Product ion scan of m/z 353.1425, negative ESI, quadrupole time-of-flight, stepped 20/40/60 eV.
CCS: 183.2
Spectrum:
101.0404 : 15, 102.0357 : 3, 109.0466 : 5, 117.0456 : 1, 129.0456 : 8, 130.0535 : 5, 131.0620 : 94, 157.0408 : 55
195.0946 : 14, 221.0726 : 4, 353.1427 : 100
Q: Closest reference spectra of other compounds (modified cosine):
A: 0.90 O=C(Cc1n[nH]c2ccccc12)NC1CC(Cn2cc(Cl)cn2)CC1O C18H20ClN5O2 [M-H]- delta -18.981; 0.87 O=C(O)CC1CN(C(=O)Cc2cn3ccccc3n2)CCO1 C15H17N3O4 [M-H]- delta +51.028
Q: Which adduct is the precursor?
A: [M-H]-
Q: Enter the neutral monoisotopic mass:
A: 354.1492
Q: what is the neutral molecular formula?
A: C19H19FN4O2
Q: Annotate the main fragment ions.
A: 195.0946 C10H12FN2O-, 157.0408 C9H5N2O-, 131.0620 C8H7N2-, 130.0535 C8H6N2-, 129.0456 C8H5N2-
Q: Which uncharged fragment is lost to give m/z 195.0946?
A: C9H6N2O
Q: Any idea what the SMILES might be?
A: Cc1ccc(C(=O)NCCNC(=O)Cc2n[nH]c3ccccc23)cc1F
